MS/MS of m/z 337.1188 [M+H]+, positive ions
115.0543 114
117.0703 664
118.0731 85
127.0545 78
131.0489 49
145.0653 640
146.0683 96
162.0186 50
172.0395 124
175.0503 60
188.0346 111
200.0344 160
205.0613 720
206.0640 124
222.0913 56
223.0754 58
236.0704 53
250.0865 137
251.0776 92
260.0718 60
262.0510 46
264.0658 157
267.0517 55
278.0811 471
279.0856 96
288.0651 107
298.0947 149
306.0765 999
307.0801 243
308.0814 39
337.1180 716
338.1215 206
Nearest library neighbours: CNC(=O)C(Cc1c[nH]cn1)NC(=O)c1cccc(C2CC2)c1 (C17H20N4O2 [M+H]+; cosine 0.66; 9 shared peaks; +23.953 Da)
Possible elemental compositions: C10H18FN6O4P (+1.2 ppm), C19H16N2O4 (+1.5 ppm), C10H22ClFN2O7 (+4.7 ppm), C19H16F4O (-6.6 ppm), C12H21N2O7P (+8.6 ppm); 79 CHNOPSFCl formulas within 10 ppm
Elemental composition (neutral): C19H16N2O4
SMILES: C#CCOc1ccccc1CN(C)C(=O)c1ncoc1-c1ccco1
Instrument: Bruker timsTOF Pro 2
Which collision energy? 20 eV
Collision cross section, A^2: 170.4
